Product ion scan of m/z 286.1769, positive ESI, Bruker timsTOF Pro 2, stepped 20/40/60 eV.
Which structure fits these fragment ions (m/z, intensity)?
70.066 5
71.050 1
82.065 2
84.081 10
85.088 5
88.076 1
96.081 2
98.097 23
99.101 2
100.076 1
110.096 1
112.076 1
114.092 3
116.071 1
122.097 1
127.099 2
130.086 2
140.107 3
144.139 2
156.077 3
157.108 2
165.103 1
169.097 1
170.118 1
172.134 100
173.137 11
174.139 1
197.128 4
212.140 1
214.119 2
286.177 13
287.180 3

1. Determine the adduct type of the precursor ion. [M+H]+
2. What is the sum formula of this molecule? C13H23N3O4
3. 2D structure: COCc1nc(CN2CC(COC)OC(C)(C)C2)no1
